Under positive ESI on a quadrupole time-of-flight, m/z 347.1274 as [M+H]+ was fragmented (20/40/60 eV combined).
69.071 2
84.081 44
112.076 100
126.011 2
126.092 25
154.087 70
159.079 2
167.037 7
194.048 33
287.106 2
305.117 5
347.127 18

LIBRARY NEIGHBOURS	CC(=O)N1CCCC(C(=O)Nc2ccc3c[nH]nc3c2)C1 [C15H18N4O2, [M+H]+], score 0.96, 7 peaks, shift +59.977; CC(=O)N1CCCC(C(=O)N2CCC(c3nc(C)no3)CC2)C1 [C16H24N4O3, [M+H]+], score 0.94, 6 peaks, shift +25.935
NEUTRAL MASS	346.1197
CANDIDATE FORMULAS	C17H19ClN4O2 (+1.4 ppm), C17H21F3O2S (-3.8 ppm), C13H12F2N10 (-3.8 ppm), C9H20ClFN6O5 (+9.7 ppm); 88 CHNOPSFCl formulas within 10 ppm
FORMULA	C17H19ClN4O2
SMILES	CC(=O)N1CCCC(C(=O)Nc2cccc(Cl)c2-n2cccn2)C1
